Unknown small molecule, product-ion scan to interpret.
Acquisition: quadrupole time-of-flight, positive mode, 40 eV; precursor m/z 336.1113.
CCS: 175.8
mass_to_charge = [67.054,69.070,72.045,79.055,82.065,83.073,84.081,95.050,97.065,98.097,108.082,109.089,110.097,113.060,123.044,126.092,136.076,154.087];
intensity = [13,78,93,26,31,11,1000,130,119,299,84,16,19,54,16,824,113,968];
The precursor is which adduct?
[M+H]+
Exact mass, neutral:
335.1037
Report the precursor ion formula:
C16H19ClN3O3+
Which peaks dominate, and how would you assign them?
126.092 C7H12NO+; 98.097 C6H12N+; 84.081 C5H10N+
Assign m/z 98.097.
C6H12N+
Q: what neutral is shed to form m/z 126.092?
C9H7ClN2O2
Molecular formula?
C16H18ClN3O3
Q: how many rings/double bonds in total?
9
Notes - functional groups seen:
lactam; methoxy; benzene ring; aryl chloride
Enter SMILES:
COc1cc(Cl)ccc1-c1noc(C2CCCCN(C)C2=O)n1
What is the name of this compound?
3-[3-(4-chloro-2-methoxyphenyl)-1,2,4-oxadiazol-5-yl]-1-methylazepan-2-one
